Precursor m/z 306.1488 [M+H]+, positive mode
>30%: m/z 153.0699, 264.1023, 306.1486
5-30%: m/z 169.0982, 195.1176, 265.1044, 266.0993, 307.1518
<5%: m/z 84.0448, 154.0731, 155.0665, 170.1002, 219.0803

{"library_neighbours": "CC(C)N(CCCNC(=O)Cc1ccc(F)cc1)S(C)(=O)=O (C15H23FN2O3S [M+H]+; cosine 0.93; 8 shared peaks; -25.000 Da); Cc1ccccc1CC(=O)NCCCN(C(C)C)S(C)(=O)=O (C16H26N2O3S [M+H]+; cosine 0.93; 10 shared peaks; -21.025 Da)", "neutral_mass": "305.1409", "candidate_formulas": "C12H20F5NO2 (+0.3 ppm), C12H23N3O4S (+2.0 ppm), C15H20ClN5 (+2.6 ppm), C13H24NO5P (+7.6 ppm), C12H24ClN5S (-8.4 ppm); 30 CHNOPSFCl formulas within 10 ppm", "formula": "C12H23N3O4S", "precursor_ion": "C12H24N3O4S+", "neutral_losses": "C3H6 (propene) to 264.1023", "smiles": "CC(C)N(CCCNC(=O)C1CCC(=O)N1)S(C)(=O)=O", "name": "5-oxo-N-{3-[N-(propan-2-yl)methanesulfonamido]propyl}pyrrolidine-2-carboxamide", "instrument": "Bruker timsTOF Pro 2", "collision_energy": "20 eV", "ccs": "157.7"}
